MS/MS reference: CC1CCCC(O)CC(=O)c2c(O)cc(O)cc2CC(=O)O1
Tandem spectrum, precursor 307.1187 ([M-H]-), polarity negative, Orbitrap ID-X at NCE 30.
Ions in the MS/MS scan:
123.045	174
147.045	22
149.024	197
191.034	999
263.127	861
265.107	562
289.107	533
307.117	184
